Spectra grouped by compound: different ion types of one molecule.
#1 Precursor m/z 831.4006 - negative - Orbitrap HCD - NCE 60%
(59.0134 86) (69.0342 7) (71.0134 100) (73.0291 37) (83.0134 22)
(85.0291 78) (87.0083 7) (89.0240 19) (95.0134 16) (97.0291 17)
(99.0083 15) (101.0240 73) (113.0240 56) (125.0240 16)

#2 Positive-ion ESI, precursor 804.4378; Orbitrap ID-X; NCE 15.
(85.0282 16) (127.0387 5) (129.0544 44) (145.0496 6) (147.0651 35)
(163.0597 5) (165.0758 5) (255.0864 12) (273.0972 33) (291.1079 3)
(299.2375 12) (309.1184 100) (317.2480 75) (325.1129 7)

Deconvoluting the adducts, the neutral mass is 786.4024 from 831.4006 as [M+HCOO]-, 786.4040 from 804.4378 as [M+NH4]+.
Top-ranked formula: C39H62O16
Main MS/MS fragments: from the [M+NH4]+ precursor, 317.2480 C21H33O2+; 309.1184 C12H21O9+; 273.0972 C12H17O7+; 147.0651 C6H11O4+; 129.0544 C6H9O3+
Which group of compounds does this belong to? Steroids and steroid derivatives / Steroidal glycosides
What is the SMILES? CC(=O)C1=CCC2C3CCC4CC(OC5OC(CO)C(OC6OC(C)C(O)C(O)C6O)C(O)C5OC5OC(CO)C(O)C(O)C5O)CCC4(C)C3CCC12C
